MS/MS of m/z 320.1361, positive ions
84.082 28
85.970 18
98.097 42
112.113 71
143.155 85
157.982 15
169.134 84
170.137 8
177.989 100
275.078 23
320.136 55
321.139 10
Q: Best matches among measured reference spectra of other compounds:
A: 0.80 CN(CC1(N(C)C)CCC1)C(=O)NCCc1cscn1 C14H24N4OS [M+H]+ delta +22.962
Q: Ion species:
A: [M+H]+
Q: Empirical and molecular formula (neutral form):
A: C12H19F2N5OS
Q: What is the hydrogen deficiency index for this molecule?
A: 5
Q: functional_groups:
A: tertiary amine, urea
Q: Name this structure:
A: 1-[5-(difluoromethyl)-1,3,4-thiadiazol-2-yl]-3-{[1-(dimethylamino)cyclobutyl]methyl}-3-methylurea
Q: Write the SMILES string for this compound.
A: CN(CC1(N(C)C)CCC1)C(=O)Nc1nnc(C(F)F)s1
Q: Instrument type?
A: Bruker timsTOF Pro 2
Q: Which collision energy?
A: stepped 20/40/60 eV
Q: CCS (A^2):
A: 172.5
